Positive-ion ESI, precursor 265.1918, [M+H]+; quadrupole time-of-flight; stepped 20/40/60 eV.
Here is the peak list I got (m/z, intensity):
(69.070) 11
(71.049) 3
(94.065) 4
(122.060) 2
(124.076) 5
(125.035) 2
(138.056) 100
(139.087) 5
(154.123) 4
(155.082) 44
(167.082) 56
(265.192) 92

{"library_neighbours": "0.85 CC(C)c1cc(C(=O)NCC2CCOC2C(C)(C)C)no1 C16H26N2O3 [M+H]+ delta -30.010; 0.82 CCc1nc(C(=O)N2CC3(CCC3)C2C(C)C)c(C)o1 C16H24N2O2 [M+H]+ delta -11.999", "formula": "C15H24N2O2", "smiles": "CCC1CCCCCN1C(=O)c1cc(C(C)C)on1"}
